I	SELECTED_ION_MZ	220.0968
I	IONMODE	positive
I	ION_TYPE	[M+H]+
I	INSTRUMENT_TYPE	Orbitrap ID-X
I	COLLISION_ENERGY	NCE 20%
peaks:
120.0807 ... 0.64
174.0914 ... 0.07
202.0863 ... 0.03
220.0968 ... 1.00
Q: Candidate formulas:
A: C12H13NO3 (-0.1 ppm), C10H15F2NS (+0.9 ppm), C7H14ClN5O (+3.8 ppm), C6H14N5O2P (+4.6 ppm)
Q: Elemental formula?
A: C12H13NO3
Q: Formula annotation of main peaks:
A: 202.0863 C12H12NO2+, 174.0914 C11H12NO+, 120.0807 C8H10N+
Q: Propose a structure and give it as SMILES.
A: c1ccc(N2CC(C(=O)O)CC2=O)c(C)c1
